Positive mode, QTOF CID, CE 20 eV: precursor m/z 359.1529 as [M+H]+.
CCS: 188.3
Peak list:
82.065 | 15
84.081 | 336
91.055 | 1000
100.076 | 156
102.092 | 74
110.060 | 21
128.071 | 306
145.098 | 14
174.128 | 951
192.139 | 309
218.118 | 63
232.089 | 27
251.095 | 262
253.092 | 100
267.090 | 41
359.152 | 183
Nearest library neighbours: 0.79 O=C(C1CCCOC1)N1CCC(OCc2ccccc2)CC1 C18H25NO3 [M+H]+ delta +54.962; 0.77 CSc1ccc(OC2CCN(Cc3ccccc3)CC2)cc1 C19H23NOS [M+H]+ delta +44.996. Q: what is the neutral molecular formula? C20H23ClN2O2. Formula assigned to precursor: C20H24ClN2O2+. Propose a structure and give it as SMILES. O=C(NCc1cccc(Cl)c1)N1CCC(OCc2ccccc2)CC1. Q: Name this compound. 4-(benzyloxy)-N-[(3-chlorophenyl)methyl]piperidine-1-carboxamide.
